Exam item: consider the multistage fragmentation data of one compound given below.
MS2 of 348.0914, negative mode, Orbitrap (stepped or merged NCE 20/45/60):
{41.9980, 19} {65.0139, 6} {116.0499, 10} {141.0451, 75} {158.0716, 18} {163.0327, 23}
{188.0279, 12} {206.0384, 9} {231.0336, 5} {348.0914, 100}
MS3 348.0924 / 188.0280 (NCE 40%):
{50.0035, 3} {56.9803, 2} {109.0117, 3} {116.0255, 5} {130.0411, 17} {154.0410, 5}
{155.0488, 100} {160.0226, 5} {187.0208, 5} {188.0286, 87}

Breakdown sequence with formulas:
C18H14N5OS-, minus C9H8N2O gives C9H6N3S-
adduct: [M-H]-
formula: C18H15N5OS
smiles: Cc1ccc(-c2cc(C(=O)NN=Cc3c[nH]c4ccccc34)n[nH]2)s1
